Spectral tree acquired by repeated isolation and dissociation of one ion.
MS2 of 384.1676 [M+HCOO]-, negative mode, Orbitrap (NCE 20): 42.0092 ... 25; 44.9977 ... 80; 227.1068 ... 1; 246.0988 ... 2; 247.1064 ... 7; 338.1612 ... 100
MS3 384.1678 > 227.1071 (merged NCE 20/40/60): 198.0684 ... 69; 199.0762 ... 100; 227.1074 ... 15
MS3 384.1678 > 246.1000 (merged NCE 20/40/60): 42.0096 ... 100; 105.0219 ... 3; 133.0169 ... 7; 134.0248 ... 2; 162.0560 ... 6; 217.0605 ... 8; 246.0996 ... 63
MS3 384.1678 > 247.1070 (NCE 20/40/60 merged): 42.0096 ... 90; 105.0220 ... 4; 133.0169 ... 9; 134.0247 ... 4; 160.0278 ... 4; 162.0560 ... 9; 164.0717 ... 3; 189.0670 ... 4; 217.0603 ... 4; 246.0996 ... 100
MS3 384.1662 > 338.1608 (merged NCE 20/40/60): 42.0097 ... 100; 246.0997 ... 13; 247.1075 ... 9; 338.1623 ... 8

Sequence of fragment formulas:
C19H22N5O4- -(C4H7N5O2)-> C15H15O2-
C19H22N5O4- -(C8H10O2)-> C11H12N5O2-
C19H22N5O4- -(C8H9O2)-> C11H13N5O2-
C19H22N5O4- -(CH2O2)-> C18H20N5O2-
Formula	C18H21N5O2
Smiles	CCOc1cc(CNc2nnnn2C)ccc1OCc1ccccc1
Name	N-[4-(benzyloxy)-3-ethoxybenzyl]-1-methyl-1H-tetrazol-5-amine
